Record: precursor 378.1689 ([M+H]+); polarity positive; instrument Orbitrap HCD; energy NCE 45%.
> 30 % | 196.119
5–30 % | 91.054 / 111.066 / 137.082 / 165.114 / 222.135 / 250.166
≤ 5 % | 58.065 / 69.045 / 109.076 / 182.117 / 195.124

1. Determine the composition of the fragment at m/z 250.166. C12H20N5O+
2. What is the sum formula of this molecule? C18H24ClN5O2
3. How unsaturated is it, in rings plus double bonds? 9
4. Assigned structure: CC(C)NC(=O)c1nnc(N2CCC(Oc3ccccc3Cl)CC2)n1C
